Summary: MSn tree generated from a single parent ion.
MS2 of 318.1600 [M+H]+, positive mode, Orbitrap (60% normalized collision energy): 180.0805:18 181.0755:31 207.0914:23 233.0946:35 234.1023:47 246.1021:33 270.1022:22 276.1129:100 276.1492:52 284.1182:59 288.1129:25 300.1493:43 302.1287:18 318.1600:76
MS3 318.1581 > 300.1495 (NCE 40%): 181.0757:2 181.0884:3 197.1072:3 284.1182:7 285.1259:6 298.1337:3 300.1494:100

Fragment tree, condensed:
C20H20N3O+ -(H2O)-> C20H18N3+
Identify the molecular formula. C20H19N3O
Deduced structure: CC1(C)CC(=O)c2c(nn(-c3ccccc3)c2-c2cccnc2)C1
